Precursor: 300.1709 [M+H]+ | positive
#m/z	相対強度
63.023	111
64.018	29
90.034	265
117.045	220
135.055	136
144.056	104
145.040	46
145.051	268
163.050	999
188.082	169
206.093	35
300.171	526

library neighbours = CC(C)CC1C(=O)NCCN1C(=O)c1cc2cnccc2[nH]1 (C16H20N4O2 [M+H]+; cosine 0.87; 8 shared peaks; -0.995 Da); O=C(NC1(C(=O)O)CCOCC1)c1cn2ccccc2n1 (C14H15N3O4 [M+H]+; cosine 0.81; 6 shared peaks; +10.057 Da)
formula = C17H21N3O2
smiles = O=C(c1cccc2[nH]cnc12)N1CCOCC2(CCCC2)C1
instrument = Orbitrap ID-X, MSn scans merged into one pseudo-MS2
collision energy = NCE 20/30/40/60 merged
